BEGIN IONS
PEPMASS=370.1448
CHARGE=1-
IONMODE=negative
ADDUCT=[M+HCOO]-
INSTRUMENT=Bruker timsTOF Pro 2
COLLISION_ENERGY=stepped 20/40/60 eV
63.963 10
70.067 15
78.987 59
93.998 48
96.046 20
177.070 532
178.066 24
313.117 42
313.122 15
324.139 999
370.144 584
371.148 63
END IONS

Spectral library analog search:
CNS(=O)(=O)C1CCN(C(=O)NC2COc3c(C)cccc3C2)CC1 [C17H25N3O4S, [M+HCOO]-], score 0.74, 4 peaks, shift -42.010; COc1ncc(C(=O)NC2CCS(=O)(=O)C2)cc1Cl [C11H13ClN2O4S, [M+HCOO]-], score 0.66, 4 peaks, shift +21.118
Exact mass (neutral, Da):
325.1460
Formula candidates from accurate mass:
C15H23N3O3S (+1.8 ppm), C17H21F2NO3 (-7.2 ppm), C10H21F2N7OS (-9.3 ppm); 36 CHNOPSFCl formulas within 10 ppm
Elemental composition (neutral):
C15H23N3O3S
Predicted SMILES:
Cc1ccccc1CNC(=O)NC1CCN(S(C)(=O)=O)CC1
